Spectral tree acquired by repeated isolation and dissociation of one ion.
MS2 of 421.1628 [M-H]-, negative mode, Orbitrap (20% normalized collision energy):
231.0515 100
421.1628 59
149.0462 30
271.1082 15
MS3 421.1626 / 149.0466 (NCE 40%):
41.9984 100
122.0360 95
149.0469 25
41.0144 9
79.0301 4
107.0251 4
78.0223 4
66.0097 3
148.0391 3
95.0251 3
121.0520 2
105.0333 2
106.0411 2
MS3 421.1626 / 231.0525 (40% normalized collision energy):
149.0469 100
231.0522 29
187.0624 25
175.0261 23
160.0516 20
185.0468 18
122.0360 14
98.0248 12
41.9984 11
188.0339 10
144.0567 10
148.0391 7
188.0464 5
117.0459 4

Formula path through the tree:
C21H21N6O4-, minus C15H16N2O3 gives C6H5N4O-
C21H21N6O4-, minus C11H14N2O gives C10H7N4O3-
{"formula": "C21H22N6O4", "smiles": "Cc1ccc(N2CCN(C(=O)CCC(=O)Nc3ccc4[nH]c(=O)[nH]c4n3)CC2=O)cc1"}
